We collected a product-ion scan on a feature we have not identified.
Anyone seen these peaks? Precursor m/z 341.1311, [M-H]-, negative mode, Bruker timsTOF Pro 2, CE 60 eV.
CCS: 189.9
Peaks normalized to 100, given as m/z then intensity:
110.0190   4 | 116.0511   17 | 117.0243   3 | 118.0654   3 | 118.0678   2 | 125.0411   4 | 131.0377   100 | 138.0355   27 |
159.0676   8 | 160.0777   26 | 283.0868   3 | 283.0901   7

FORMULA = C19H19FN2O3
SMILES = c1cc2c(cc1C(=O)NCc1cc(F)cc(OC)c1)CCCC(=O)N2
